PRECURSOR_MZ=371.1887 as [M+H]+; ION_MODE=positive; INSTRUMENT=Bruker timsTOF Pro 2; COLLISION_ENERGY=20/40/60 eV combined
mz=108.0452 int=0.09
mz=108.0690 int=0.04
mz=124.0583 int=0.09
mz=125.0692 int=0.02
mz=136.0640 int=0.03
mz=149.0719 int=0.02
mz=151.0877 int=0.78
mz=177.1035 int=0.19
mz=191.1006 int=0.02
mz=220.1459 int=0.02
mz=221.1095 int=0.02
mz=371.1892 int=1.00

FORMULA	C20H23FN4O2
SMILES	COc1ccnc(N2CCN(C3CCN(c4ccccc4F)C3=O)CC2)c1
